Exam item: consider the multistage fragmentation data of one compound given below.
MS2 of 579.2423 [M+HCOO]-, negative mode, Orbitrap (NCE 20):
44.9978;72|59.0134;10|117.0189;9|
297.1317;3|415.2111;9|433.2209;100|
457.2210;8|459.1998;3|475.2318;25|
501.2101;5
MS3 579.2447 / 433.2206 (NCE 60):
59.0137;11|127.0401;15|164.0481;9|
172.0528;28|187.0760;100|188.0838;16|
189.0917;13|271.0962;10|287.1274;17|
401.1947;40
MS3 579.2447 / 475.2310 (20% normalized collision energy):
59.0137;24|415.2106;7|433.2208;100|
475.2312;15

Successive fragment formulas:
C29H39O12-, minus C5H6O5 gives C24H33O7-
C29H39O12-, minus C3H4O4 gives C26H35O8-
{"formula": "C28H38O10", "smiles": "C=C1CC2C3(C)C(O)CC(=O)C(C)(C)C3C(O)C(OC(C)=O)C2(C)C2C(=O)OC(C)(C(=O)OC)C(=O)C12C"}
